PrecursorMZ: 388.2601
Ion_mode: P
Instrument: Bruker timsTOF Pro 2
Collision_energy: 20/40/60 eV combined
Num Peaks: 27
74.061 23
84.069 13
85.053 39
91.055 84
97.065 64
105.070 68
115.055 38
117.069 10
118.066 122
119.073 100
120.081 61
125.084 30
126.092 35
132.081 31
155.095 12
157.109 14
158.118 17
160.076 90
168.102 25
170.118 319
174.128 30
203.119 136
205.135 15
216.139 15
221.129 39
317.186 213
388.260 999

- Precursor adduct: [M+H]+
- Monoisotopic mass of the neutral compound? 387.2522
- PRECURSOR_FORMULA: C22H34N3O3+
- Base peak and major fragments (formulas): 317.186 C18H25N2O3+, 203.119 C12H15N2O+, 170.118 C9H16NO2+
- Can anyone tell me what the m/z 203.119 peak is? C12H15N2O+
- List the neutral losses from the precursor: C4H9N (pyrrolidine) to 317.186
- Which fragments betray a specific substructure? 91.055 = benzyl/tropylium
- What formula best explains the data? C22H33N3O3
- Equivalents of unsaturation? 8
- Can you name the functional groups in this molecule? amide; tertiary amine; benzene ring; morpholine; pyrrolidine
- What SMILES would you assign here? O=C(CN1CCOC2(CCOCC2)C1)NCc1ccc(CN2CCCC2)cc1
